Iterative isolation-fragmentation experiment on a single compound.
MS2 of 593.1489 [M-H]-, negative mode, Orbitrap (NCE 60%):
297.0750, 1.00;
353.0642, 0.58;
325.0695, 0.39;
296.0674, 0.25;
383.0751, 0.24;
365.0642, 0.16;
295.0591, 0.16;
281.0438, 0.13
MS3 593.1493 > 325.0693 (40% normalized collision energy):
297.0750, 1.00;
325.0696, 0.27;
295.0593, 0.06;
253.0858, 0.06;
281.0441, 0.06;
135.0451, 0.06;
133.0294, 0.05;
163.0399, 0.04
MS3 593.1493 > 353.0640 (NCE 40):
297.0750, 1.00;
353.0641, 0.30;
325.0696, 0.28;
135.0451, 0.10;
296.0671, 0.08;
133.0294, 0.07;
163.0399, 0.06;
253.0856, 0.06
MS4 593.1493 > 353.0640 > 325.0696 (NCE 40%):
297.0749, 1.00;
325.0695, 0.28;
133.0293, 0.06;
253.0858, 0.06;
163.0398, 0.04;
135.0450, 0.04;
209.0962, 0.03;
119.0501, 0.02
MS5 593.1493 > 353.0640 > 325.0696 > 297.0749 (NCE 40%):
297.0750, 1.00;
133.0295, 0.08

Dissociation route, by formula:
C27H29O15- -(C9H16O9)-> C18H13O6-
C27H29O15- -(C8H16O8)-> C19H13O7- -(CO)-> C18H13O6- -(CO)-> C17H13O5-
- MolecularFormula: C27H30O15
- Ontology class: Isoflavonoids / Isoflavonoid C-glycosides
- Classify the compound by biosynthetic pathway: Shikimates and Phenylpropanoids / Isoflavonoids
- Structure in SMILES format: O=c1c(-c2ccc(O)cc2)coc2c(C3OC(CO)C(O)C(O)C3O)c(O)c(C3OC(CO)C(O)C(O)C3O)c(O)c12
- Record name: Paniculatin
